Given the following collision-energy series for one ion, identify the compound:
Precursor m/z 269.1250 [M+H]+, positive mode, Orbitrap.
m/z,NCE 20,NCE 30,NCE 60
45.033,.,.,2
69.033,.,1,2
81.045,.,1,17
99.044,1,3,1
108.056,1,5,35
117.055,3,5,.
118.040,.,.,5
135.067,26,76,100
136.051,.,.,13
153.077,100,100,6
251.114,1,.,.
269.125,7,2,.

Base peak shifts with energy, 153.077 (C6H9N4O+) first, then 135.067 (C6H7N4+) at the top of the ramp.
Assign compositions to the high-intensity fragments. 153.077 C6H9N4O+, 136.051 C6H6N3O+, 135.067 C6H7N4+, 108.056 C5H6N3+, 81.045 C4H5N2+
So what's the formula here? C11H16N4O4
SMILES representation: OCC1OC(n2cnc3c2NC=NCC3O)CC1O
Which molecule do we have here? pentostatin
